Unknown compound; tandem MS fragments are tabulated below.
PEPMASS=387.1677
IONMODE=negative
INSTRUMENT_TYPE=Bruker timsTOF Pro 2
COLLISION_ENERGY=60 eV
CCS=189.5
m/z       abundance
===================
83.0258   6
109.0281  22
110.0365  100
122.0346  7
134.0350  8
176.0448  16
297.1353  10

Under [M+HCOO]-, neutral M equals 387.1677 - 44.9982 = 342.1695 Da.
10 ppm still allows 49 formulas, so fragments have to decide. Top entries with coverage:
C18H22N4O3 +0.9 ppm, 100%
C16H19FN8 -6.4 ppm, 100%
C18H22F4N2 -7.1 ppm, 100%
The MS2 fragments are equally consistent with C18H22N4O3 and with C16H19FN8; C18H22N4O3 is the formula (+0.9 ppm, RDBE 10).
Explaining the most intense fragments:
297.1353 C16H17N4O2-, loss of C3H6O3
176.0448 C8H6N3O2-, loss of C11H17NO3
134.0350 C6H4N3O-, loss of C13H19NO4
122.0346 C5H4N3O-, loss of C14H19NO4
110.0365 C4H4N3O-, loss of C15H19NO4
Fragment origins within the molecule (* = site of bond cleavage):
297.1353 *Oc1cncc(NCC2CC(=O)N(C)C2c2ccccc2)n1
110.0365 *Nc1cncc(O*)n1
The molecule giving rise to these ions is c1ccccc1C1C(CNc2cncc(OCCO)n2)CC(=O)N1C (C18H22N4O3).
